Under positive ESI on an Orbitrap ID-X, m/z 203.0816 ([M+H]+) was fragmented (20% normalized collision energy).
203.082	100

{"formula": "C11H10N2O2"}
